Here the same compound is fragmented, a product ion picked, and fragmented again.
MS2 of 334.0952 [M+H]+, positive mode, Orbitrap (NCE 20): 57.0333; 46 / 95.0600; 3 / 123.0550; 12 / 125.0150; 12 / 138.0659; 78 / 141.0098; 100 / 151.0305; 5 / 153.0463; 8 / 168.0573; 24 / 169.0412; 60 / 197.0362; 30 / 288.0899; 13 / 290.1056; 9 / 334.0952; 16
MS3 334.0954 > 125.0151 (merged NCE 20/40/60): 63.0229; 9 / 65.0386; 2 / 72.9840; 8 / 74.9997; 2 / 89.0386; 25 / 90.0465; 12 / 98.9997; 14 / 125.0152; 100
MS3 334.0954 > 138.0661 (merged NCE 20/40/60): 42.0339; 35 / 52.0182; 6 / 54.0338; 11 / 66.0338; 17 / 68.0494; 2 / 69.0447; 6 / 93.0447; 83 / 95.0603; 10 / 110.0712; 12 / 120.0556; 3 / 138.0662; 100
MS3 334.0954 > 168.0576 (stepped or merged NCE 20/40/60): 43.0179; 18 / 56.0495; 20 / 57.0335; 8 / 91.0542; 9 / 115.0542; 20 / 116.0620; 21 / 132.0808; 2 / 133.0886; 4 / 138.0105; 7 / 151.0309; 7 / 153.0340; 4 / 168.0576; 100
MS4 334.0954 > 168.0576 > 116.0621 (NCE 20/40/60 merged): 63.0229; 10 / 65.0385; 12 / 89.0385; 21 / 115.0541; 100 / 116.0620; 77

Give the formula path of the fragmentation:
C16H17ClN3O3+ -(C9H11N3O3)-> C7H6Cl+
C16H17ClN3O3+ -(C10H9ClO2)-> C6H8N3O+
C16H17ClN3O3+ -(C7H6N2O3)-> C9H11ClN+ -(ClH3N)-> C9H8+
{"formula": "C16H16ClN3O3", "smiles": "CCC(NC(=O)c1ccnc(C)n1)(C(=O)O)c1ccc(Cl)cc1"}
